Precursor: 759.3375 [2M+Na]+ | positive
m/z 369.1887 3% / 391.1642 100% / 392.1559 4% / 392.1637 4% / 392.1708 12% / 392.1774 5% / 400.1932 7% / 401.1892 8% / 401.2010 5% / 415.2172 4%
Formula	C21H24N2O4
Rdbe	11
Instrument	Bruker timsTOF Pro 2
Collision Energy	20 eV
